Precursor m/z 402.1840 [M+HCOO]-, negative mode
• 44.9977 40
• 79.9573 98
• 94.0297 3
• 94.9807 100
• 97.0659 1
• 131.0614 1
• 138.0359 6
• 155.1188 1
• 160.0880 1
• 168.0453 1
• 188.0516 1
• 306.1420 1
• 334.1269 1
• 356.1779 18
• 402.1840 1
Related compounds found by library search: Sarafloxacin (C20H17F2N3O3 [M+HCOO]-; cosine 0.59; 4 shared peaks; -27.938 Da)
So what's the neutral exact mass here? 357.1853
Formula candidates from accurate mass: C12H26ClF2N7O (+0.7 ppm), C20H24FN3O2 (+1.5 ppm), C10H25F2N9OS (-3.6 ppm); 24 CHNOPSFCl formulas within 5 ppm
Assigned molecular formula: C20H24FN3O2
State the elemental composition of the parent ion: C21H25FN3O4-
Annotate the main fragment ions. 356.1779 C20H23FN3O2-, 138.0359 C7H5FNO-, 94.0297 C5H4NO-
Output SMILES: CC1(N)CCCCC1C(=O)NCc1ccc(Oc2cccnc2)c(F)c1
MS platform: Orbitrap ID-X, MSn scans merged into one pseudo-MS2
Collision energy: merged NCE 15/20/40/60
